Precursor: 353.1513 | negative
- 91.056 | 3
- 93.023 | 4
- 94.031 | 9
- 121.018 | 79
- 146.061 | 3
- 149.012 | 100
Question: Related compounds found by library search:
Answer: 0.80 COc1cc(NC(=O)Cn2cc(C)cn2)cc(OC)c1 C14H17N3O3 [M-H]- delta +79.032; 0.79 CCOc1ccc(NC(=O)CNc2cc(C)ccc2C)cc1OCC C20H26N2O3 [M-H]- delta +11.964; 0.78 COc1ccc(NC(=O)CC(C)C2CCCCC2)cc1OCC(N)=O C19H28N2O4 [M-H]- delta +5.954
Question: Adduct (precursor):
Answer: [M-H]-
Question: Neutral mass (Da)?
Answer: 354.1580
Question: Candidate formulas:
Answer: C13H28ClN4O3P (-0.5 ppm), C20H22N2O4 (+1.7 ppm), C20H25ClF2O (+6.7 ppm), C15H20F2N6O2 (-8.5 ppm), C18H21F3N2O2 (+8.7 ppm); 67 CHNOPSFCl formulas within 10 ppm
Question: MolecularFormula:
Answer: C20H22N2O4
Question: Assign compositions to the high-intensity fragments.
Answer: 149.012 C7H3NO3-, 146.061 C9H8NO-, 121.018 C6H3NO2-, 94.031 C5H4NO-, 93.023 C5H3NO-
Question: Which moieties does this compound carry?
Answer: amide, benzene ring
Question: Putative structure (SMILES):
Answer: CCN(CC(=O)Nc1ccc2c(c1)OCCO2)C(=O)c1cccc(C)c1
Question: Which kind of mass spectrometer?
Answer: Bruker timsTOF Pro 2
Question: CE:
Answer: 60 eV
Question: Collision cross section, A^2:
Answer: 192.8
